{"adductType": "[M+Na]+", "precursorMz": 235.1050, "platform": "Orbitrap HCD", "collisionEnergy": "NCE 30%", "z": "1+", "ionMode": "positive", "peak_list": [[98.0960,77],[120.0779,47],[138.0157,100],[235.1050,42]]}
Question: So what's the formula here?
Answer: C10H16N2O3
Question: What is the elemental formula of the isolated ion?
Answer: C10H16N2NaO3+
Question: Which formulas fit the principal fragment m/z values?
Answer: 138.0157 C4H5NNaO3+, 120.0779 C6H11NNa+, 98.0960 C6H12N+
Question: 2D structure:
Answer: CC(NC(=O)N1CC2CCC1C2)C(=O)O
